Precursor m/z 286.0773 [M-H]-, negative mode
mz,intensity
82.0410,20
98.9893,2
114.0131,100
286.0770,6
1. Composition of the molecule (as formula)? C13H13N5OS
2. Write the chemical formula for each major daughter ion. 114.0131 C3H4N3S-, 82.0410 C3H4N3-
3. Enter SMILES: Cn1cnnc1SCCC(=O)Nc1ccc(C#N)cc1
4. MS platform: Bruker timsTOF Pro 2
5. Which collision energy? 20/40/60 eV combined
6. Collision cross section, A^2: 172.2
